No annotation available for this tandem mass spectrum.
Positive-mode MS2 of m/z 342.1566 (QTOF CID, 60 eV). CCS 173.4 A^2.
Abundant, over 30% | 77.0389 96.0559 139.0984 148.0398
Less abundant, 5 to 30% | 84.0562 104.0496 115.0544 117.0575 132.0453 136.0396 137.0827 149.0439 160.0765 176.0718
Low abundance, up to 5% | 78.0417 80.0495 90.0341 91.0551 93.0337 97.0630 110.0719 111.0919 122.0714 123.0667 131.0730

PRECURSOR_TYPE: [M+H]+. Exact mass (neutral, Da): 341.1488. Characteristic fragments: 77.0389 = phenyl. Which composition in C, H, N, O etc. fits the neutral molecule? C17H19N5O3. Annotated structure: Cc1nnc2n1CCN(C(=O)CCCn1c(=O)oc3ccccc31)C2. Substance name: 3-(4-{3-methyl-5H,6H,7H,8H-[1,2,4]triazolo[4,3-a]pyrazin-7-yl}-4-oxobutyl)-2,3-dihydro-1,3-benzoxazol-2-one.
